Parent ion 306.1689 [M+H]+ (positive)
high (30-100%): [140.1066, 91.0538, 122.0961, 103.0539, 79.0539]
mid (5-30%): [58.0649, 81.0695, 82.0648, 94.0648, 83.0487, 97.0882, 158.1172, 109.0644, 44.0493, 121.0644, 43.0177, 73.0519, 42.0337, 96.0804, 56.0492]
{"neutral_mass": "305.1627", "candidate_formulas": "C12H24ClN5O2 (-0.8 ppm), C18H24FNS (+0.9 ppm), C17H23NO4 (-3.6 ppm); 9 CHNOPSFCl formulas within 5 ppm", "formula": "C17H23NO4", "precursor_ion": "C17H24NO4+", "fragments": "140.1066 C8H14NO+; 122.0961 C8H12N+; 91.0538 C7H7+", "rdbe": "7", "smiles": "CN1C2CC(OC(=O)C(CO)c3ccccc3)CC1C(O)C2", "name": "anisodamine", "instrument": "Orbitrap ID-X", "collision_energy": "NCE 60"}
